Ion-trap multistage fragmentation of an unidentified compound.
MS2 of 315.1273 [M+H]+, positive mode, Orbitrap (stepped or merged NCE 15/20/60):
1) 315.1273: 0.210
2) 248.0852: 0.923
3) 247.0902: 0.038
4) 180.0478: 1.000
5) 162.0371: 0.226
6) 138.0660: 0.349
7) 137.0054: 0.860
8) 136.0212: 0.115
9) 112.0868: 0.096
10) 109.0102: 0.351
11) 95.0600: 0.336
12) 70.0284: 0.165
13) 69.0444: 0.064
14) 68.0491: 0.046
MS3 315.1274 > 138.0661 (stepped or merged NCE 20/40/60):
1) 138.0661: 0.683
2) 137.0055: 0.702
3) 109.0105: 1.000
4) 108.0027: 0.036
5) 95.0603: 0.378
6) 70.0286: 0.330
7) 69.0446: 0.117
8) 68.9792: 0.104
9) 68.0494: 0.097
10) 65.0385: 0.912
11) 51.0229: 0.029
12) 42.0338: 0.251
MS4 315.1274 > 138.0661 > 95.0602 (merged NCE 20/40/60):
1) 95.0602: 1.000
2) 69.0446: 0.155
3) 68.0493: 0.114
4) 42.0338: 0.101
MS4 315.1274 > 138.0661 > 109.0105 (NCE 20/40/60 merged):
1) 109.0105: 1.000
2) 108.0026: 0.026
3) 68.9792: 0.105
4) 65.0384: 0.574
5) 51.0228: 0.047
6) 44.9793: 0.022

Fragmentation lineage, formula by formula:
C16H19N4OS+ -(C10H11NS)-> C6H8N3O+ -(CHNO)-> C5H7N2+
Formula	C16H18N4OS
Smiles	O=C(CC(c1ccsc1)n1cccc1)NCCn1cccn1
